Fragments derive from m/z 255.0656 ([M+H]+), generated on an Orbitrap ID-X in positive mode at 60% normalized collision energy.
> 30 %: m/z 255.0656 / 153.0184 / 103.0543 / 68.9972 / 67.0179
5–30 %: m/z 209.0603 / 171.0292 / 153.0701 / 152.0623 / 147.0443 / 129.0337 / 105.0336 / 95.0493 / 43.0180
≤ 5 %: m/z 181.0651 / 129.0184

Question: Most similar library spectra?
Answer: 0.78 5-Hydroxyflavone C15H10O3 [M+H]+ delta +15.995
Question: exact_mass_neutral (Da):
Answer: 254.0579
Question: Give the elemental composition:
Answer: C15H10O4
Question: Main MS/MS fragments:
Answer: 209.0603 C14H9O2+, 153.0184 C7H5O4+
Question: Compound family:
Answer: Phenylpropanoids and polyketides > Flavonoids > Flavones
Question: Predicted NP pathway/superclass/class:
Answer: Shikimates and Phenylpropanoids > Flavonoids > Flavones
Question: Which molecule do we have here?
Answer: chrysin
Question: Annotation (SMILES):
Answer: O=c1cc(-c2ccccc2)oc2cc(O)cc(O)c12
Question: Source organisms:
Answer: Scutellaria baicalensis, Scutellaria lateriflora, Vicia faba and others
